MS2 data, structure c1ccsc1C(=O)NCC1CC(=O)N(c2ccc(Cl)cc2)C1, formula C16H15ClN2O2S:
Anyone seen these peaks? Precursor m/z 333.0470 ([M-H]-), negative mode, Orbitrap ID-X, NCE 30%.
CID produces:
Tall, 30-100%: m/z 82.9955 [C4H3S-], 41.9980 [CNO-]
Medium, 5-30%: m/z 82.0292 [C4H4NO-], 333.0441, 249.0427 [C12H10ClN2O2-]
